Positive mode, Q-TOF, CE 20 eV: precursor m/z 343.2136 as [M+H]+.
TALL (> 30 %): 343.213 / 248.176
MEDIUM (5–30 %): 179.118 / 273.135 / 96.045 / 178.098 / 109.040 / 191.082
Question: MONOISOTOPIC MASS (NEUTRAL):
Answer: 342.2056
Question: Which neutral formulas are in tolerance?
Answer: C10H28FN8O2P (+1.9 ppm), C19H26N4O2 (+2.2 ppm), C9H24F2N10O2 (+3.4 ppm), C14H24F2N8 (-8.4 ppm), C13H31ClN4O4 (+8.6 ppm); 33 CHNOPSFCl formulas within 10 ppm
Question: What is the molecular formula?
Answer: C19H26N4O2
Question: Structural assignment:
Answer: CCC(CC)n1ncc(C(=O)N2CCC(Oc3cccnc3)C2)c1C
Question: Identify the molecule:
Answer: 3-({1-[5-methyl-1-(pentan-3-yl)-1H-pyrazole-4-carbonyl]pyrrolidin-3-yl}oxy)pyridine
